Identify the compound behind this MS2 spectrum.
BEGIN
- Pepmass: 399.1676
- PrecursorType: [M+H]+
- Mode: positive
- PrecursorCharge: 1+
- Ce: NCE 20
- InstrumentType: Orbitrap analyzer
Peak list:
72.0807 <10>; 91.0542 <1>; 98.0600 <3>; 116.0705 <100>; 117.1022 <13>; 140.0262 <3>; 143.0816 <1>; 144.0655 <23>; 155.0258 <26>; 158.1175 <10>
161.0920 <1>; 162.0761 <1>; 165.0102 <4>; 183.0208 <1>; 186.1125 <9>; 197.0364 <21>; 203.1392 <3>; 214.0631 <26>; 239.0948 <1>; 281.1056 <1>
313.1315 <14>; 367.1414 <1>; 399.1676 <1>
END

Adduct [M+H]+ -> M = 399.1676 - 1.0073 = 398.1603 Da
Mass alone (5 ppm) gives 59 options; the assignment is C19H27ClN2O5, error -1.3 ppm, RDBE 7.
Fragment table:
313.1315 C15H22ClN2O3+, loss of C4H6O2
214.0631 C10H13ClNO2+, loss of C9H15NO3
197.0364 C10H10ClO2+, loss of C9H18N2O3
155.0258 C8H8ClO+, loss of C11H20N2O4
144.0655 C6H10NO3+, loss of C13H18ClNO2
117.1022 C5H13N2O+, loss of C14H15ClO4
116.0705 C5H10NO2+, loss of C14H18ClNO3
The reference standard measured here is (S,S)-Valifenalate, C19H27ClN2O5, COC(=O)CC(NC(=O)C(NC(=O)OC(C)C)C(C)C)c1ccc(Cl)cc1.
Chemical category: Organic acids and derivatives > Peptidomimetics > Hybrid peptides
